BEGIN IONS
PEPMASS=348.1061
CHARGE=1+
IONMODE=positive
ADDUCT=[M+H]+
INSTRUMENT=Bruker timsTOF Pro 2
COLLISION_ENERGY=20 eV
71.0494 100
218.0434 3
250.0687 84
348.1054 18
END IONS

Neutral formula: C15H16F3NO5. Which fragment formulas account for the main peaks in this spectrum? 250.0687 C10H11F3NO3+; 71.0494 C4H7O+. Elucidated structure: COC(=O)c1ccc(NC(=O)C2CCCO2)c(OCC(F)(F)F)c1.
